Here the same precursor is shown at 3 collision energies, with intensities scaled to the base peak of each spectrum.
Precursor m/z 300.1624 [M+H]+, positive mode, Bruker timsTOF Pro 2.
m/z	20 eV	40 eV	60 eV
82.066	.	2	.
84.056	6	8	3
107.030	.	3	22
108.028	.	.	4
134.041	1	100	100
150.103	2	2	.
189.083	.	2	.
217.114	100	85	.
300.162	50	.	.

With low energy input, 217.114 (C13H14FN2+) is the prominent product ion; with high energy input, 134.041 (C8H5FN+) is.
{"fragments": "217.114 C13H14FN2+, 134.041 C8H5FN+, 107.030 C7H4F+", "formula": "C16H18FN5", "name": "3-fluoro-4-{[2-(5-methyl-1H-1,2,4-triazol-3-yl)piperidin-1-yl]methyl}benzonitrile", "smiles": "Cc1nc(C2CCCCN2Cc2ccc(C#N)cc2F)n[nH]1"}
